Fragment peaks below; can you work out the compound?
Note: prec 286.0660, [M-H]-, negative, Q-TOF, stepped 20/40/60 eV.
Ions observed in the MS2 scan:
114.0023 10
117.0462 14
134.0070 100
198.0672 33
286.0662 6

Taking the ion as [M-H]-, the neutral mass is 286.0660 + 1.0073 = 287.0733 Da.
Entry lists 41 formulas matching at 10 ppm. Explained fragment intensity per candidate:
C14H13N3O2S +1.5 ppm, 100%
C9H8F3N7O -3.4 ppm, 100%
C11H12ClF2N5 -5.8 ppm, 100%
C6H9F4N7O2 -7.3 ppm, 100%
Tie-break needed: C14H13N3O2S = C9H8F3N7O on fragment coverage. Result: C14H13N3O2S (+1.5 ppm, RDBE 10).
Peak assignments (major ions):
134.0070 C7H4NS-, loss of C7H8N2O2
117.0462 C7H5N2-, loss of C7H7NO2S
It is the C14H13N3O2S compound drawn as Cc1cc(NC(=O)C(C)Sc2ccc(C#N)cc2)on1.
